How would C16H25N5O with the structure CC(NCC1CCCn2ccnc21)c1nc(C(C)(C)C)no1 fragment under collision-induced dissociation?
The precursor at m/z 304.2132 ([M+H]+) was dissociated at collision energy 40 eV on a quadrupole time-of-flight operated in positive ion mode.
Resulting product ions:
120.0688 <3.3>;
121.0764 <5.9>;
122.0844 <12.9>;
123.0922 <10.4>;
135.0925 <100.0>;
178.1347 <95.0>
CCS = 171.9
